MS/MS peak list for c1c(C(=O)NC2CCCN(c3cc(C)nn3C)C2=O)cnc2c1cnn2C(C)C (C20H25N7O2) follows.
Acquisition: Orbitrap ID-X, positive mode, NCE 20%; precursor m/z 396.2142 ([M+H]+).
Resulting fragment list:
**ABUNDANT (> 30 %)** 188.0818 [C10H10N3O+]; 396.2142 [C20H26N7O2+]
**LESS ABUNDANT (5–30 %)** 164.1182 [C9H14N3+]; 176.1435; 178.1229; 221.0670
**LOW ABUNDANCE (≤ 5 %)** 166.1340 [C9H16N3+]; 193.0722 [C8H9N4O2+]
